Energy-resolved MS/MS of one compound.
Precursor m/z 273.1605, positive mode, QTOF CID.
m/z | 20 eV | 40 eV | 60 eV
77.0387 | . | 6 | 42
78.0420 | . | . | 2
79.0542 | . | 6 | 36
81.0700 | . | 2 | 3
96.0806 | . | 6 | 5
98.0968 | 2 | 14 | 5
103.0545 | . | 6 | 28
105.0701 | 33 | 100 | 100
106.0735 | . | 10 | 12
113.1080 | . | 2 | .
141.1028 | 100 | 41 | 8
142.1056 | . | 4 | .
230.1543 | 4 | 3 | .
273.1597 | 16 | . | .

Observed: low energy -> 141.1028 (C7H13N2O+) base peak; high energy -> 105.0701 (C8H9+) base peak.
Adduct	[M+H-NH3]+
Fragments	141.1028 C7H13N2O+; 105.0701 C8H9+; 103.0545 C8H7+; 98.0968 C6H12N+; 79.0542 C6H7+; 77.0387 C6H5+
Formula	C16H23N3O2
Smiles	Cc1cccc(CC(=O)N2CCCCC2CNC(N)=O)c1
